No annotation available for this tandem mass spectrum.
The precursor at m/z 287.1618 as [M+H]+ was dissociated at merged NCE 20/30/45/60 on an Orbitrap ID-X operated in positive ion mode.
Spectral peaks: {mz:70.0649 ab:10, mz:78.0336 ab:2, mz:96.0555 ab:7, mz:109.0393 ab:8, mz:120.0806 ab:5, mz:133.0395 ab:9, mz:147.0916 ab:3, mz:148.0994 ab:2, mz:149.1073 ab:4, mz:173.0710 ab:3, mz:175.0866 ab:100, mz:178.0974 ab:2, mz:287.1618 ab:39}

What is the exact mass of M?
286.1542
Annotated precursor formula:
C14H19N6O+
Which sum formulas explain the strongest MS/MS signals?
175.0866 C10H11N2O+; 149.1073 C9H13N2+; 133.0395 C7H5N2O+; 96.0555 C4H6N3+; 70.0649 C4H8N+
State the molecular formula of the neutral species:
C14H18N6O
Identify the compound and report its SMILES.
Cn1ncc(CNC(=O)c2ccc(N3CCCC3)nc2)n1
